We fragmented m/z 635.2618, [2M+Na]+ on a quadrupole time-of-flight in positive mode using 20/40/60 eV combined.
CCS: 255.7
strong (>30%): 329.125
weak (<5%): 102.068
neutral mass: 306.1368
formula: C19H18N2O2
